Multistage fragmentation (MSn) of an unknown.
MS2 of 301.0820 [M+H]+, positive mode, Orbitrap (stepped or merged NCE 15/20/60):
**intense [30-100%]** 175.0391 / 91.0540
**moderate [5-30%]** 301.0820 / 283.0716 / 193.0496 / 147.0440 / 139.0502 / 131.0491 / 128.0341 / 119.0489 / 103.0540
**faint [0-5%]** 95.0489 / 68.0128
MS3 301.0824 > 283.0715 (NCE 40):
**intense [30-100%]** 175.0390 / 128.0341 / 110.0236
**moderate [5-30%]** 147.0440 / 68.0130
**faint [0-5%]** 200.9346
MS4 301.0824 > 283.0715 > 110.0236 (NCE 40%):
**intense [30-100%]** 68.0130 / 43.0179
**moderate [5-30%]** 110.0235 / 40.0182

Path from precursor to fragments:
C15H13N2O5+ -(H2O)-> C15H11N2O4+ -(C10H7NO2)-> C5H4NO2+
What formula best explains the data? C15H12N2O5. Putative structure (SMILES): Cc1ocnc1C(=O)NCc1c(C(=O)O)oc2ccccc12.
